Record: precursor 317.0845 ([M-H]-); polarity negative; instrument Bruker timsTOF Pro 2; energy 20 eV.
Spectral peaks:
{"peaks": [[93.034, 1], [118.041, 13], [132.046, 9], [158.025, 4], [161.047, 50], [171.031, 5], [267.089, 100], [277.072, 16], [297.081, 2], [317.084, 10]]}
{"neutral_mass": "318.0928", "precursor_ion": "C15H11F2N4O2-", "fragments": "277.072 C15H9N4O2-, 267.089 C14H11N4O2-, 161.047 C7H5N4O-, 132.046 C8H6NO-, 118.041 C6H4N3-", "formula": "C15H12F2N4O2", "rdbe": "11", "groups": "amide, benzene ring, pyrazole", "name": "N-{[2-(difluoromethoxy)phenyl]methyl}pyrazolo[1,5-b]pyridazine-3-carboxamide", "smiles": "O=C(NCc1ccccc1OC(F)F)c1cnn2ncccc12"}
